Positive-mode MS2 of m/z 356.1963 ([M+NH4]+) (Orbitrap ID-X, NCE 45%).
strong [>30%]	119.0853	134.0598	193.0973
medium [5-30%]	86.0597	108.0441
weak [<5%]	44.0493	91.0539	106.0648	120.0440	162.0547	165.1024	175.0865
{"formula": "C20H22N2O3", "fragments": "193.0973 C10H13N2O2+; 134.0598 C8H8NO+; 119.0853 C9H11+", "smiles": "CNC(=O)C1CN(C(=O)Cc2cc(C)ccc2C)c2ccccc2O1"}
